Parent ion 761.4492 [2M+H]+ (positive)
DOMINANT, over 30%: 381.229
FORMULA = C22H28N4O2
PRECURSOR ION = C44H57N8O4+
INSTRUMENT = Bruker timsTOF Pro 2
COLLISION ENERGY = 20 eV
CCS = 278.5
